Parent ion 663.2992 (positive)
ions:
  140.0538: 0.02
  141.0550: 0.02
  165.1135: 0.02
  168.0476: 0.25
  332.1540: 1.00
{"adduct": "[2M+H]+", "formula": "C16H21N5OS", "precursor_ion": "C32H43N10O2S2+", "smiles": "Cc1nc(CCC)sc1C(=O)N1CCN(c2ncccn2)CC1", "instrument": "Bruker timsTOF Pro 2", "collision_energy": "stepped 20/40/60 eV", "ccs": "268.9"}
